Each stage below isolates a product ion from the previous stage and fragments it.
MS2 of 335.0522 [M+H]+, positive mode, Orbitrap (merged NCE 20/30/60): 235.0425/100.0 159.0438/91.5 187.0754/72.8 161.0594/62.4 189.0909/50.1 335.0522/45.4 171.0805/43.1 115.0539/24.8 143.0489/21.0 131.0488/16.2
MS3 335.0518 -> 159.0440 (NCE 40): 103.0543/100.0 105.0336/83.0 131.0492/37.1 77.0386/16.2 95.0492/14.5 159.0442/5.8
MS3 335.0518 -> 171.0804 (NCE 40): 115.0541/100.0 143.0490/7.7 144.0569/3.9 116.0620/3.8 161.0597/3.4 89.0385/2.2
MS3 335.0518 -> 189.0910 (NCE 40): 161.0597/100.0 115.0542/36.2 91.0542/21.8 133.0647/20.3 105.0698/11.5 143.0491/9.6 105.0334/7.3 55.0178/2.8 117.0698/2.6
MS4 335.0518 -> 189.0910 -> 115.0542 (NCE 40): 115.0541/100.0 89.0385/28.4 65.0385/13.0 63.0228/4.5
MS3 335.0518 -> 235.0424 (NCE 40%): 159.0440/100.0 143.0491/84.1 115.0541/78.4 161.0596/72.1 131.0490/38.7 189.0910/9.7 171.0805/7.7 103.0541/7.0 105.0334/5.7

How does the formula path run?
C15H15N2O3S2+ -(C3H4N2O2S2)-> C12H11O+
C15H15N2O3S2+ -(C3H4N2S)-> C12H11O3S+
What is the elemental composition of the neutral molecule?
C15H14N2O3S2
Top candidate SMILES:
CCOc1ccc(S(=O)(=O)Nc2nccs2)c2ccccc12
